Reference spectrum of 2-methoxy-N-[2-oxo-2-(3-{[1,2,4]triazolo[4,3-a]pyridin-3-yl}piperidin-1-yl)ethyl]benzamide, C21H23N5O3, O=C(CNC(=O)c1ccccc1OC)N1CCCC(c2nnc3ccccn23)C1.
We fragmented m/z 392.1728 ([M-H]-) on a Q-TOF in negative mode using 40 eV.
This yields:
strong (>30%): 207.0779 170.0709 99.0199
medium (5-30%): 175.0491 172.0926 172.0864
weak (<5%): 132.0609 132.0563 119.0517 119.0480 118.0424
Ion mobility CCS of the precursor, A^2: 190.3
